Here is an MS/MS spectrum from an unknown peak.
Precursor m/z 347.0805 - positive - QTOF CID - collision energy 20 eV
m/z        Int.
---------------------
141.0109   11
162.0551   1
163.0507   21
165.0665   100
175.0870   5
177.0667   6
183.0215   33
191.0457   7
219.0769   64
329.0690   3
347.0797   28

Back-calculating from [M+H]+, 347.0805 - 1.0073 yields a neutral mass of 346.0732 Da.
Of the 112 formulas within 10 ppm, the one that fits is C17H15ClN2O4 (+3.4 ppm, RDBE 11).
Working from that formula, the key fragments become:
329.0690 C17H14ClN2O3+, loss of water (H2O)
219.0769 C11H11N2O3+, loss of C6H5ClO
191.0457 C9H7N2O3+, loss of C8H9ClO
183.0215 C9H8ClO2+, loss of C8H8N2O2
177.0667 C9H9N2O2+, loss of C8H7ClO2
175.0870 C10H11N2O+, loss of C7H5ClO3
165.0665 C8H9N2O2+, loss of C9H7ClO2
163.0507 C8H7N2O2+, loss of C9H9ClO2
141.0109 C7H6ClO+, loss of C10H10N2O3
Matched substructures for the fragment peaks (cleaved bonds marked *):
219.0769 *CCC(=O)Nc1ccc2c(c1)oc(=O)n2C
191.0457 *C(=O)Nc1ccc2c(c1)oc(=O)n2C
183.0215 *C(=O)CCOc1ccccc1Cl
165.0665 *Nc1ccc2c(c1)oc(=O)n2C
Result: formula C17H15ClN2O4, SMILES Cn1c(=O)oc2cc(NC(=O)CCOc3ccccc3Cl)ccc21
